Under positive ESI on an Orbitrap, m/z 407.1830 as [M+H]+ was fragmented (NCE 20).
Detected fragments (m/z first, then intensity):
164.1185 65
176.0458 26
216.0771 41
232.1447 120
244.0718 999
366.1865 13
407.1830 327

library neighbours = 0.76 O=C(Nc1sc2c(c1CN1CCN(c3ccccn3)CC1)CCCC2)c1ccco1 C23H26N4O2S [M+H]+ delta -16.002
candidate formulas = C21H22N6O3 (+0.9 ppm), C11H28FN6O7P (+4.0 ppm), C17H30N2O7S (-4.1 ppm); 67 CHNOPSFCl formulas within 5 ppm
formula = C21H22N6O3
fragments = 244.0718 C12H10N3O3+; 232.1447 C13H18N3O+; 164.1185 C9H14N3+
class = Organoheterocyclic compounds > Diazinanes > Piperazines
smiles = O=C(CCCn1ncn2c(cc3occc32)c1=O)N1CCN(c2ccccn2)CC1
name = 7-{4-OXO-4-[4-(2-PYRIDYL)PIPERAZINO]BUTYL}FURO[2',3':4,5]PYRROLO[1,2-D][1,2,4]TRIAZIN-8(7H)-ONE
